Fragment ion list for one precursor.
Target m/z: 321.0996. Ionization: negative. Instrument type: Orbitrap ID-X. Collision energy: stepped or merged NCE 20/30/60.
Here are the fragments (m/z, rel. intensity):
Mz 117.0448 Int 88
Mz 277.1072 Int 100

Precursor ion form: [M-H]-
Neutral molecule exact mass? 322.1066
Q: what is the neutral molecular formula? C17H14N4O3
Inferred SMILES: O=C(O)c1cc(Nc2ccnc(Nc3ccccc3)n2)ccc1O
